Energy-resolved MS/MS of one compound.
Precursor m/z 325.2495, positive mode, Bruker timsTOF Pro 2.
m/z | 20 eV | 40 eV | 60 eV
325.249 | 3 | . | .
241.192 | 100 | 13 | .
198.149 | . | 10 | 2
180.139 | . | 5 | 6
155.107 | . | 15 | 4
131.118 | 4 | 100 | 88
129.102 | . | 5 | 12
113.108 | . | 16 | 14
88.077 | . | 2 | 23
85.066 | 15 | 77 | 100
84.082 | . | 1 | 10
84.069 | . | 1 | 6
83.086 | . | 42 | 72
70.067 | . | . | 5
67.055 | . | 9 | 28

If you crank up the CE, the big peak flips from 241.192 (C13H25N2O2+) to 85.066 (C5H9O+).
ADDUCT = [M+H]+
FRAGMENTS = 241.192 C13H25N2O2+; 155.107 C9H15O2+; 131.118 C6H15N2O+; 129.102 C6H13N2O+; 113.108 C6H13N2+; 88.077 C4H10NO+; 85.066 C5H9O+; 84.082 C5H10N+
FORMULA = C18H32N2O3
NAME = 1-cyclohexanecarbonyl-4-[2-(oxan-2-yloxy)ethyl]piperazine
SMILES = O=C(C1CCCCC1)N1CCN(CCOC2CCCCO2)CC1
